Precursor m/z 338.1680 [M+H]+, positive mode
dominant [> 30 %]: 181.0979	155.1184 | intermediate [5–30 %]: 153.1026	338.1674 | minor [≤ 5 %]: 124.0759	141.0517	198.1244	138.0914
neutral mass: 337.1602
formula: C17H21F2N3O2
smiles: C1CCC2C(=O)N(C)CC2N1C(=O)NC(c1ccccc1)C(F)F
name: rac-(4aR,7aS)-N-(2,2-difluoro-1-phenylethyl)-6-methyl-5-oxo-octahydro-1H-pyrrolo[3,4-b]pyridine-1-carboxamide
instrument: Bruker timsTOF Pro 2
collision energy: 20 eV
ccs: 179.4
